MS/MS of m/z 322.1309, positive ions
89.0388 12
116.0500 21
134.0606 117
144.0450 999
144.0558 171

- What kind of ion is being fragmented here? [M+H]+
- Monoisotopic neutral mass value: 321.1226
- Give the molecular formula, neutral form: C17H15N5O2
- Which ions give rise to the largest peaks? 144.0558 C8H6N3+, 144.0450 C9H6NO+
- Predicted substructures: amide; benzene ring; indole
- 2D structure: Cn1cccc1-c1noc(CNC(=O)c2ccc3[nH]ccc3c2)n1
- MS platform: Orbitrap ID-X
- Energy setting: NCE 60%
